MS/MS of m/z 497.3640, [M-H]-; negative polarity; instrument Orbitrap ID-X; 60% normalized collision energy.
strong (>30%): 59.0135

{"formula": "C32H50O4", "class": "Prenol lipids / Triterpenoids", "groups": "carboxylic acid; ester", "smiles": "CC(=O)OC1CCC2(C)C(CCC3(C)C2CC=C2C4CC(C)(C)CCC4(C)CCC23C)C1(C)C(=O)O", "name": "alpha-Boswellic acid acetate", "reported_from": "Boswellia sacra, Boswellia serrata"}
